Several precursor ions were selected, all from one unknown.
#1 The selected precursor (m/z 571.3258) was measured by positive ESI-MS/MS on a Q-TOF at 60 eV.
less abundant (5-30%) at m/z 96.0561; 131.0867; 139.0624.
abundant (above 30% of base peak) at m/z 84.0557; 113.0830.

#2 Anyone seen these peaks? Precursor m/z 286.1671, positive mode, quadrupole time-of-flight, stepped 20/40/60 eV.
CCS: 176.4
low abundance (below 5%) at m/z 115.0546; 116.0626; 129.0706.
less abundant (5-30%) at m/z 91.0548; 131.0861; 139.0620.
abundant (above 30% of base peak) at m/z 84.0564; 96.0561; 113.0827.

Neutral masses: 285.1593 from 571.3258 as [2M+H]+, 285.1598 from 286.1671 as [M+H]+.
FORMULA	C15H19N5O
FRAGMENTS	from the [2M+H]+ precursor, 139.0624 C5H7N4O+, 131.0867 C10H11+, 113.0830 C4H9N4+, 96.0561 C4H6N3+, 84.0557 C3H6N3+
SMILES	Cn1ncnc1CNC(=O)NC1CC(c2ccccc2)C1
NAME	1-[(1-methyl-1H-1,2,4-triazol-5-yl)methyl]-3-(3-phenylcyclobutyl)urea
